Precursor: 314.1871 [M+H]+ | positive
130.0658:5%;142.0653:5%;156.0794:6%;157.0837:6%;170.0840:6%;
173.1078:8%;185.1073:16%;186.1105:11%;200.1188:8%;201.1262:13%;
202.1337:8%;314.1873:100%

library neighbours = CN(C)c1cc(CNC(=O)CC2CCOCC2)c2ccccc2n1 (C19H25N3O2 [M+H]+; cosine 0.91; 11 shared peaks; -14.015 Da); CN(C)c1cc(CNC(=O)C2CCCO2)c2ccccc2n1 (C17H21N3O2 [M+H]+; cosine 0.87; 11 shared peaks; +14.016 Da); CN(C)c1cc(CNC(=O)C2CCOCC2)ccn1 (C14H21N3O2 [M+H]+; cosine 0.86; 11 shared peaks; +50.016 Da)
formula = C18H23N3O2
groups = amide; benzene ring; pyridine
smiles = CN(C)c1cc(CNC(=O)C2CCCOC2)c2ccccc2n1
instrument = Bruker timsTOF Pro 2
collision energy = stepped 20/40/60 eV
ccs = 177.6
